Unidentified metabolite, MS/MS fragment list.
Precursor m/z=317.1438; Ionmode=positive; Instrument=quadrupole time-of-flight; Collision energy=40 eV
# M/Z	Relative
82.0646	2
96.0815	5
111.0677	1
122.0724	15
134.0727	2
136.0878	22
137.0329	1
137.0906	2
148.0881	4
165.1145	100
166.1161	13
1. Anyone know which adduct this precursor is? [M+H]+
2. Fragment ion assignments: 165.1145 C8H13N4+, 136.0878 C7H10N3+, 122.0724 C6H8N3+
3. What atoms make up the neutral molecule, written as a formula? C11H15F3N8
4. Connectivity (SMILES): FC(F)(F)Cn1nnnc1CN1CCCCC1c1nc[nH]n1
